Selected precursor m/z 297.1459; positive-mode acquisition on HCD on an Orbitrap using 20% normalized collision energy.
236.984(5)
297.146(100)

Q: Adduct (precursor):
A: [M+H]+
Q: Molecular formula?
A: C15H16N6O
Q: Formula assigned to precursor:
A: C15H17N6O+
Q: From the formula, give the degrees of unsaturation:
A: 11
Q: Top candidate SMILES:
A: Cc1[nH]nc2ncc(NC(=O)C3CCn4cncc4C3)cc12
